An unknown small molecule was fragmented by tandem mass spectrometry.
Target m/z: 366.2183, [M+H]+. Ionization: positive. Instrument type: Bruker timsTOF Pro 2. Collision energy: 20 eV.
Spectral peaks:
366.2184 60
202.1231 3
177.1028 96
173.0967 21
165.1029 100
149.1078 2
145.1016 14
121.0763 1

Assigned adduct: [M+H]+. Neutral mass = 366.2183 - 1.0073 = 365.2110 Da.
Formula: C22H27N3O2, +1.9 ppm, RDBE 11 (one of 35 candidates at 10 ppm).
Formulas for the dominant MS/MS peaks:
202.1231 C13H16NO+, loss of C9H12N2O
177.1028 C10H13N2O+, loss of C12H15NO
173.0967 C12H13O+, loss of C10H15N3O
165.1029 C9H13N2O+, loss of C13H15NO
145.1016 C11H13+, loss of C11H15N3O2
Proposed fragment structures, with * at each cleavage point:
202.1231 *CNC(=O)C1(c2cc(C)cc(C)c2)CC1
177.1028 *Cc1cccnc1N1CCOCC1
173.0967 *C(=O)C1(c2cc(C)cc(C)c2)CC1
165.1029 *c1cccnc1N1CCOCC1
Final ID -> Cc1cc(C)cc(C2(C(=O)NCc3cccnc3N3CCOCC3)CC2)c1 | C22H27N3O2
